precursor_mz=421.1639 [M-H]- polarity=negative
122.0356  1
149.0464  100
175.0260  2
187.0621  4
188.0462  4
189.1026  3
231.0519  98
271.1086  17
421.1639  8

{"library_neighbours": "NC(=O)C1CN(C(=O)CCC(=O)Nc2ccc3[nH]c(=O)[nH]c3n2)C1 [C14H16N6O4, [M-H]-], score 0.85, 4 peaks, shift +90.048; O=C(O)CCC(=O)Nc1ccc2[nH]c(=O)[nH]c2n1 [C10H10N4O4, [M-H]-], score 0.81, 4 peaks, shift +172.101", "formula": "C21H22N6O4", "smiles": "Cc1ccc(N2CCN(C(=O)CCC(=O)Nc3ccc4[nH]c(=O)[nH]c4n3)CC2=O)cc1", "instrument": "Orbitrap ID-X", "collision_energy": "NCE 30"}
